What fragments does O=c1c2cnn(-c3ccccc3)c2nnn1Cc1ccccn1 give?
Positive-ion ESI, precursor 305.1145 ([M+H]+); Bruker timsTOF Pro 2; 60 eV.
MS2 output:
30-100%: 77.039; 89.039; 92.050; 93.057; 113.039; 116.050; 205.077
5-30%: 65.039; 78.034; 80.050; 102.034; 104.050; 114.034; 115.054; 129.045; 142.053; 143.060; 151.055; 171.056; 206.082
Ion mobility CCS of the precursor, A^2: 172.0
